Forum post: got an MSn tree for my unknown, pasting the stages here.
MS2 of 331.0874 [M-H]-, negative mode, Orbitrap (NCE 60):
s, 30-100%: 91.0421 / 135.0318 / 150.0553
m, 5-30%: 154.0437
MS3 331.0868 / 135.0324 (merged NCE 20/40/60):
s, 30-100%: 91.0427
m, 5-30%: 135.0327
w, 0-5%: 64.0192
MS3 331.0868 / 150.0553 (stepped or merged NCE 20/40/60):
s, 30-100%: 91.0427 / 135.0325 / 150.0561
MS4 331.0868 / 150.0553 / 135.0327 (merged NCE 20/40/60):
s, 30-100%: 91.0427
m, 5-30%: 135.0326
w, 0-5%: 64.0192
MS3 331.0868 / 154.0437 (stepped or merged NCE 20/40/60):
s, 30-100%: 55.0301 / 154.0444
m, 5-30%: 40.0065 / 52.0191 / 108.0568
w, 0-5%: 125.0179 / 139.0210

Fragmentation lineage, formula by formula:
C15H15N4O3S-, minus C8H10N3OS gives C7H5NO2-
C15H15N4O3S-, minus C7H7N3OS gives C8H8NO2-, minus CH3 gives C7H5NO2-
C15H15N4O3S-, minus C9H7NO3 gives C6H8N3S-
Formula	C15H16N4O3S
Smiles	COC(=O)c1ccc(NC(=O)Nc2c3c(nn2C)CSC3)cc1
